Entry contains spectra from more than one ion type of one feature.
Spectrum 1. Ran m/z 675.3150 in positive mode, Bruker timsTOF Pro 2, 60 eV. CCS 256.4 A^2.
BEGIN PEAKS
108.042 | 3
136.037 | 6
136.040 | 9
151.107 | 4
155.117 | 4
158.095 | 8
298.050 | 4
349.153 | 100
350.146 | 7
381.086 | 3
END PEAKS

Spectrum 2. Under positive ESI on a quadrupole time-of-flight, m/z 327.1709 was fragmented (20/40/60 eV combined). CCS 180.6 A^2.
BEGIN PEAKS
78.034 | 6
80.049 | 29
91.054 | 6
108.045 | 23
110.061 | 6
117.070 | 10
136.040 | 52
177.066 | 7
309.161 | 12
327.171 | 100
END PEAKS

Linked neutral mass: 326.1629 from 675.3150 as [2M+Na]+, 326.1636 from 327.1709 as [M+H]+
Predicted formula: C19H22N2O3. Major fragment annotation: from the [M+H]+ precursor, 309.161 C19H21N2O2+, 136.040 C7H6NO2+, 117.070 C9H9+, 108.045 C6H6NO+, 80.049 C5H6N+. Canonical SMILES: O=c1cc(C(=O)N2CCC(c3ccccc3)C(CO)C2)ccn1C.
